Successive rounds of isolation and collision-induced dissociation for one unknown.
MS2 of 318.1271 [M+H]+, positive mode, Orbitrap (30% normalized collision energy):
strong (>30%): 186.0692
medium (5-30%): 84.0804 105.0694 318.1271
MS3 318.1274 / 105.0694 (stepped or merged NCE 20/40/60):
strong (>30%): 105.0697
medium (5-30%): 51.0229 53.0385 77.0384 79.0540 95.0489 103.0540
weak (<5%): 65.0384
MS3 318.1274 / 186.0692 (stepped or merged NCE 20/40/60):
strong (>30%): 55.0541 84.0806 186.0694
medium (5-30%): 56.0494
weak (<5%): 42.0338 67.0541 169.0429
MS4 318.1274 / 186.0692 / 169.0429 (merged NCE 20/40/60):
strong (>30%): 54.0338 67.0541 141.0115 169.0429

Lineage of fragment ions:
C16H20N3O2S+, minus C8H11N3O2S gives C8H9+
C16H20N3O2S+, minus C9H8O gives C7H12N3OS+, minus H3N gives C7H9N2OS+
Formula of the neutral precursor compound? C16H19N3O2S. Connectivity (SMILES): Cc1cccc(CC(=O)N2CCC(Oc3nncs3)CC2)c1.
